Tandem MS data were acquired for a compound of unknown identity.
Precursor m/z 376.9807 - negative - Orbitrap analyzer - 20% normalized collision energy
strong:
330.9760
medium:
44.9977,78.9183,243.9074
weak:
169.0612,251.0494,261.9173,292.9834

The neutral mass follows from [M+HCOO]- as 376.9807 - 44.9982 = 331.9825 Da.
The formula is C11H13BrN2O3S (-1.6 ppm, RDBE 6).
Fragment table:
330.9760 C11H12BrN2O3S-, loss of formic acid from the adduct (CH2O2)
243.9074 C7H3BrNO2S-, loss of C5H11NO3
169.0612 C7H9N2O3-, loss of C5H5BrO2S
78.9183 Br-, loss of C12H14N2O5S; bromide
The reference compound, O=C(NCC(=O)N1CCOCC1)c1csc(Br)c1, has the formula C11H13BrN2O3S.
